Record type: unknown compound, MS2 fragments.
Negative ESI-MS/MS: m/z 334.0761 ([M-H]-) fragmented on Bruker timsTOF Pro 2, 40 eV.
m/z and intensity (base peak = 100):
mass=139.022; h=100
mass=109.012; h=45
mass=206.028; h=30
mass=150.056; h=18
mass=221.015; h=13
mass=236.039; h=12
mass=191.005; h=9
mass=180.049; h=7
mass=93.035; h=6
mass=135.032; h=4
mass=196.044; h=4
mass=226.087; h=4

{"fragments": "150.056 C8H8NO2-; 139.022 C7H7OS-; 109.012 C6H5S-", "formula": "C16H17NO5S", "rdbe": "9", "smiles": "Cc1oc(CN(C)C(=O)c2cc3c(s2)CCOC3)cc1C(=O)O"}
